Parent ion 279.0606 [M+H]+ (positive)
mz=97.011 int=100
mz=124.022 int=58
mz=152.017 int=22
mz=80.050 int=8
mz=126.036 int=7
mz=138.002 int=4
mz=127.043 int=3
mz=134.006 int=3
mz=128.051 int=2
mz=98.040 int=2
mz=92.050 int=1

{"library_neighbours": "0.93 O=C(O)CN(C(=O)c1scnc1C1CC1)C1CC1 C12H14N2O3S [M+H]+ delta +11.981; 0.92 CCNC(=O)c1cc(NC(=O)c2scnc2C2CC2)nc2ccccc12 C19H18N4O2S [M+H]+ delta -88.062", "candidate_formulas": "C10H12F2N2O3S (-1.2 ppm), C13H11FN2O2S (+2.9 ppm), C12H16ClFO2S (-3.7 ppm), C7H14Cl2F2N4O (+7.4 ppm); 48 CHNOPSFCl formulas within 10 ppm", "formula": "C13H11FN2O2S", "fragments": "152.017 C7H6NOS+, 126.036 C6H5FNO+, 124.022 C6H6NS+", "name": "4-cyclopropyl-N-(2-fluoro-4-hydroxyphenyl)-1,3-thiazole-5-carboxamide", "smiles": "O=C(Nc1ccc(O)cc1F)c1scnc1C1CC1", "instrument": "Bruker timsTOF Pro 2", "collision_energy": "40 eV", "ccs": "166.0"}
